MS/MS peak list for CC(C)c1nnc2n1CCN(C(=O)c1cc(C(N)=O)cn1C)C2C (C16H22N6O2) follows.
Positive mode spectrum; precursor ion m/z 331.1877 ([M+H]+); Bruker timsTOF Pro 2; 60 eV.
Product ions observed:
LARGE (above 30% of base peak): 108.0451 / 122.0721 / 123.0797 / 138.1032 / 151.0508 / 165.1139 / 179.1295 / 201.0773. MEDIUM (5-30%): 80.0505 / 106.0294 / 123.0559 / 133.0403.
Ion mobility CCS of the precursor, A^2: 186.0
